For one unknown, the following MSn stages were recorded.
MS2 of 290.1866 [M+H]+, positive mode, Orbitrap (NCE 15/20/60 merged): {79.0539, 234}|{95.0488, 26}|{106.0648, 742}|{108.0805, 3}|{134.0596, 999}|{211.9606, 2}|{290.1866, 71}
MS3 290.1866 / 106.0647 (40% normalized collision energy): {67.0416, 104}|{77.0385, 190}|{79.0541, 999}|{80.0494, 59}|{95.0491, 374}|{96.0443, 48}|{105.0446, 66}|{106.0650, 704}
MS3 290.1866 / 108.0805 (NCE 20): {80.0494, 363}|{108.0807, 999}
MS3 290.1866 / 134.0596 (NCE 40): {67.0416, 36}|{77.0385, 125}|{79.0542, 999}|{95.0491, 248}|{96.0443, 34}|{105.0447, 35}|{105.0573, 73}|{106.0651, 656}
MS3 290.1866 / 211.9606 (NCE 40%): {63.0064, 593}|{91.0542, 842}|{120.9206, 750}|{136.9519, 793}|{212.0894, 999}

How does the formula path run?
C16H24N3O2+, minus C9H16N2O2 gives C7H8N+
C16H24N3O2+, minus C9H14N2O2 gives C7H10N+
C16H24N3O2+, minus C8H16N2O gives C8H8NO+
Q: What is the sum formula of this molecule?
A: C16H23N3O2
Q: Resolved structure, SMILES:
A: CC(=O)N1CCC(CNC(=O)c2cc[nH]c2C2CC2)CC1
